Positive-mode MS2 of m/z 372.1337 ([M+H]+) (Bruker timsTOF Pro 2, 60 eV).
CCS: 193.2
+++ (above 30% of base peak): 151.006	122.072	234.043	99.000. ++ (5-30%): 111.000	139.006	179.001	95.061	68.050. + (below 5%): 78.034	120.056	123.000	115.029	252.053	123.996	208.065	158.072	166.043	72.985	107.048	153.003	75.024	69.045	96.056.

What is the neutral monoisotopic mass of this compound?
371.1261
Formulas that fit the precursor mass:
C17H18ClN7O (+0.8 ppm), C15H22F4NO3P (-2.5 ppm), C13H23ClF5NO3 (-6.0 ppm), C12H20F3N5O3S (+6.8 ppm), C8H21ClF3N7O4 (-8.5 ppm); 97 CHNOPSFCl formulas within 10 ppm
What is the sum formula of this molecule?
C17H18ClN7O
Formula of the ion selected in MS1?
C17H19ClN7O+
What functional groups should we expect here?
amide; benzene ring; aryl chloride
Suggested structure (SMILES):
CCc1nc(C(=O)NC2CCCn3ncnc32)nn1-c1ccccc1Cl
